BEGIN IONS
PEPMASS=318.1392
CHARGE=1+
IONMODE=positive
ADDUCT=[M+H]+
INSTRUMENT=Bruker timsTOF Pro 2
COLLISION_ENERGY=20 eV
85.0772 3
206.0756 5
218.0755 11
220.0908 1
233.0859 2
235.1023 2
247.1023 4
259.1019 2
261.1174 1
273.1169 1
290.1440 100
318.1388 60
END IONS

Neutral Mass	317.1310
Formula	C15H19N5OS
Fragments	290.1440 C14H20N5S+; 247.1023 C12H15N4S+; 218.0755 C11H12N3S+; 206.0756 C10H12N3S+
Smiles	Nc1nc(CN2CCNC(=O)C2)nc2sc3c(c12)CCCC3
